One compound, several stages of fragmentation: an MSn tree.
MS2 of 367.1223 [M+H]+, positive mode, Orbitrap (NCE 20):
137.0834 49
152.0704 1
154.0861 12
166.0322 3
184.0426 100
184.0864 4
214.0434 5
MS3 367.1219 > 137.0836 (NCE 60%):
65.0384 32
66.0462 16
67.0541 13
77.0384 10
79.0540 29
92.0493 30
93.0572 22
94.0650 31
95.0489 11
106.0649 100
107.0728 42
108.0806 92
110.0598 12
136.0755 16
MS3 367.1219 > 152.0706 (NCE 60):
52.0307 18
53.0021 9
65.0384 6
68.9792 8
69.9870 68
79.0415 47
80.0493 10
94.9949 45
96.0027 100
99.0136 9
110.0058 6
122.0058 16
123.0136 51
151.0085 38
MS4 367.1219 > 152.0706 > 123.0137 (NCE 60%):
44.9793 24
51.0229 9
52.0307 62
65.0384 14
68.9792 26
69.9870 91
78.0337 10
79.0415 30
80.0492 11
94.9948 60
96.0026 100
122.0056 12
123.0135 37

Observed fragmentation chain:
C19H19N4O2S+ -(C11H8N3OS)-> C8H11NO+
Molecular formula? C19H18N4O2S. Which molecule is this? (4-methoxy-3-methylpyridin-2-yl)methyl-oxido-(5-pyrrol-1-yl-1H-benzimidazol-2-yl)sulfanium. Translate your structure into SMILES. COc1ccnc(C[S+]([O-])c2nc3ccc(-n4cccc4)cc3[nH]2)c1C.
